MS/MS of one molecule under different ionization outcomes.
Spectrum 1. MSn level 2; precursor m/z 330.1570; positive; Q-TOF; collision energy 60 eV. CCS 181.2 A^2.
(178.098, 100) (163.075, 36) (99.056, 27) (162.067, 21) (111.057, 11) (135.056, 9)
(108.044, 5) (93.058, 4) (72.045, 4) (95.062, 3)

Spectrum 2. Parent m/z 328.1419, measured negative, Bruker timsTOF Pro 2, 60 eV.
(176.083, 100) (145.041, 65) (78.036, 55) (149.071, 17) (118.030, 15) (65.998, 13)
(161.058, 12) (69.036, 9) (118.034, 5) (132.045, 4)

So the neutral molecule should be 329.1497 from 330.1570 as [M+H]+, 329.1492 from 328.1419 as [M-H]-.
FORMULA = C16H19N5O3
FRAGMENTS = from the [M-H]- precursor, 149.071 C8H9N2O-; 65.998 C3NO-
SMILES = CCc1nn(CCC(=O)Nc2cc(C)on2)c(=O)c(C#N)c1CC
